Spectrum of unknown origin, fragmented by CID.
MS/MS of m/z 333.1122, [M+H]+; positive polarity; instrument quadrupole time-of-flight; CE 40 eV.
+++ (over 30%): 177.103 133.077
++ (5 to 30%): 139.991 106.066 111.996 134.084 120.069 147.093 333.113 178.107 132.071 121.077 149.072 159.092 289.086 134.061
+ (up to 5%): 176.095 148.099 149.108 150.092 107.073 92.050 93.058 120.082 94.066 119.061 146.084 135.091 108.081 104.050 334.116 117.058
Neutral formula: C16H17ClN4O2. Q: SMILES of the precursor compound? O=C(NCc1cccc(N2CCOCC2)n1)c1cncc(Cl)c1.
